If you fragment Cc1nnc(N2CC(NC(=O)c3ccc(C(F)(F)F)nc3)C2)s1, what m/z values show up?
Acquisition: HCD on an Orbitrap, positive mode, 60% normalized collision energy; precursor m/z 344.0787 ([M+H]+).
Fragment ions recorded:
[
42.0339, int 0.15 [C2H4N+]
54.0339, int 0.28 [C3H4N+]
57.0335, int 0.10
67.0417, int 0.12 [C4H5N+]
69.0447, int 0.18 [C3H5N2+]
71.9903, int 0.21
75.0012, int 0.10
86.0060, int 0.40
95.0605, int 0.18 [C5H7N2+]
99.0013, int 0.36 [C3H3N2S+]
113.0170, int 0.36 [C4H5N2S+]
116.0279, int 0.28 [C3H6N3S+]
128.0280, int 0.24 [C4H6N3S+]
146.0218, int 0.11 [C6H3F3N+]
154.0438, int 0.66 [C6H8N3S+]
164.0324, int 0.40
166.0471, int 0.11
173.0329, int 0.37 [C7H4F3N2+]
174.0168, int 1.00 [C7H3F3NO+]
199.0486, int 0.15 [C9H6F3N2+]
]
